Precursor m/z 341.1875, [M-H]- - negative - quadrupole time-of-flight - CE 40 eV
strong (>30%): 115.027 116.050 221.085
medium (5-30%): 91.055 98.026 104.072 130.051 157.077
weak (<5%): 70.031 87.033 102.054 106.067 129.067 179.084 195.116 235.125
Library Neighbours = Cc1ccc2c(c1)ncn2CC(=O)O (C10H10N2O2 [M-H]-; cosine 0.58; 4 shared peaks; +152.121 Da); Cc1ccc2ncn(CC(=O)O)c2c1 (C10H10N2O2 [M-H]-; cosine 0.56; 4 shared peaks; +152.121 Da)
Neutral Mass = 342.1943
Formula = C20H26N2O3
Precursor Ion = C20H25N2O3-
Rdbe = 9
Smiles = COCC(O)CNC(=O)NC(c1ccccc1C)c1ccccc1C
Name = 1-[bis(2-methylphenyl)methyl]-3-[(2R)-2-hydroxy-3-methoxypropyl]urea
